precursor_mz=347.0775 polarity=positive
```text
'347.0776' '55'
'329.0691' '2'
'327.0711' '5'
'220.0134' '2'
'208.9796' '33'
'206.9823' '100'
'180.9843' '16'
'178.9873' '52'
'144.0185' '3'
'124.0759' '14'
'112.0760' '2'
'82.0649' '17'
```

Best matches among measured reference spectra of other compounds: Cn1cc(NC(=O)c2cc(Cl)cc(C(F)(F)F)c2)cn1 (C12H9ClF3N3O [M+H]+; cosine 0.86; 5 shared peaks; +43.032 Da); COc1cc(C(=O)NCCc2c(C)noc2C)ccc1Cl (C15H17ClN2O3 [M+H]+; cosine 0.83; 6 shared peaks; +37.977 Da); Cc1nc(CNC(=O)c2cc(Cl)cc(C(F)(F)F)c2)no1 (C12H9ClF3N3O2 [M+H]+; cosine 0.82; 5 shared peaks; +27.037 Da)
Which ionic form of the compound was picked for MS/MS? [M+H]+
Neutral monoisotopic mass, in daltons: 346.0696
Write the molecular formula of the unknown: C15H14ClF3N2O2
Write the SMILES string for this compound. Cc1noc(C)c1CCNC(=O)c1ccc(Cl)c(C(F)(F)F)c1
Which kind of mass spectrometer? Bruker timsTOF Pro 2
Collision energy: 20/40/60 eV combined
CCS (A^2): 176.3
